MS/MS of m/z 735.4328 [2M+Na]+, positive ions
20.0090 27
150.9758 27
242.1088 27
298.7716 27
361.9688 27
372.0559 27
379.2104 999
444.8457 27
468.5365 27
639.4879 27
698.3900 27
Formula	C20H28N4O2
Instrument	Bruker timsTOF Pro 2
Collision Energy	20 eV
Ccs	274.2
